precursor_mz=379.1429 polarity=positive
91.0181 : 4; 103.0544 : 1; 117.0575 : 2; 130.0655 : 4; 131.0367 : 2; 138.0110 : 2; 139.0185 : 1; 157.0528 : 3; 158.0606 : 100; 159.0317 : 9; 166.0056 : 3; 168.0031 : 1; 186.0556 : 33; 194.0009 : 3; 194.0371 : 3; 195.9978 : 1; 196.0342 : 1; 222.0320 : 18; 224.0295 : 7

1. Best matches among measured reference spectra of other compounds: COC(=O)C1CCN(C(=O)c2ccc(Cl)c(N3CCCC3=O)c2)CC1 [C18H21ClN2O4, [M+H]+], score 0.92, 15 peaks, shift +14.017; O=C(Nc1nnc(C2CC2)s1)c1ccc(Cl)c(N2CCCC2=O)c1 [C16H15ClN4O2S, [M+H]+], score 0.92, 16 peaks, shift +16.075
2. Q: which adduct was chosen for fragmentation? [M+H]+
3. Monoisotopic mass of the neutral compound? 378.1346
4. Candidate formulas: C19H23ClN2O4 (+2.6 ppm), C16H25F2N2O2PS (+3.7 ppm), C16H27Cl2F3O2 (+4.2 ppm), C12H20ClFN8O3 (+6.7 ppm); 124 CHNOPSFCl formulas within 10 ppm
5. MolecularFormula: C19H23ClN2O4
6. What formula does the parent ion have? C19H24ClN2O4+
7. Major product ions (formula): 222.0320 C11H9ClNO2+, 194.0371 C10H9ClNO+, 194.0009 C9H5ClNO2+, 186.0556 C11H8NO2+, 166.0056 C8H5ClNO+, 158.0606 C10H8NO+, 130.0655 C9H8N+, 91.0181 C6H3O+
8. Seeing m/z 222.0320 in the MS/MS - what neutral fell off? C8H15NO2
9. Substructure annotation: ester; amide; lactam; benzene ring; piperidine; aryl chloride
10. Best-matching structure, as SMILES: CCOC(=O)C1CCCN(C(=O)c2ccc(Cl)c(N3CCCC3=O)c2)C1
11. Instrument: Bruker timsTOF Pro 2
12. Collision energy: 60 eV
13. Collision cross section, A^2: 189.5
